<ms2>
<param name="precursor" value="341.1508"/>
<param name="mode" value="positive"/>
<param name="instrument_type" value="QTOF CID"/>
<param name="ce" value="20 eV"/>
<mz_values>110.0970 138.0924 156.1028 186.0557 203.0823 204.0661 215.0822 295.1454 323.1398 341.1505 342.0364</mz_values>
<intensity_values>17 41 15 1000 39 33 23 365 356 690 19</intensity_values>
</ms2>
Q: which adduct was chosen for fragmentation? [M+H]+. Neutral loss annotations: H2O (water) to 323.1398, CH2O2 (formic acid (or H2O + CO)) to 295.1454. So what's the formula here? C19H20N2O4. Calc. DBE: 11. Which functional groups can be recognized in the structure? carboxylic acid; amide; phenol; benzene ring; pyridine; pyrrolidine. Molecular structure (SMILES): Cc1c(C(=O)N2CC3CCCC3(C(=O)O)C2)c(O)nc2ccccc12.
